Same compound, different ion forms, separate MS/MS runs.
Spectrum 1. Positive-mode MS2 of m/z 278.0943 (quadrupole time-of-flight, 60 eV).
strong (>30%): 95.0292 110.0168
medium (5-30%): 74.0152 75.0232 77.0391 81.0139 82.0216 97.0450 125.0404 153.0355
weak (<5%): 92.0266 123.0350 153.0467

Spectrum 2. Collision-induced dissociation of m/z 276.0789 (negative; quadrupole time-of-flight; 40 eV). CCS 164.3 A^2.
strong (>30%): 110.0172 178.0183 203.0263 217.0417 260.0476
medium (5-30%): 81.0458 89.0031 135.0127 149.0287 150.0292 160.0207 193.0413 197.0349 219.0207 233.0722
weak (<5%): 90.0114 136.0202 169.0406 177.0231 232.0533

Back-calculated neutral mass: 277.0870 from 278.0943 as [M+H]+; 277.0862 from 276.0789 as [M-H]-.
What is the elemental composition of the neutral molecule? C13H12FN3O3. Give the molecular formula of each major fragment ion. from the [M+H]+ precursor, 125.0404 C7H6FO+, 97.0450 C6H6F+, 95.0292 C6H4F+, 77.0391 C6H5+, 75.0232 C6H3+. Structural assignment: COc1cc(C(=O)Nc2cc(C)[nH]c(=O)n2)ccc1F.
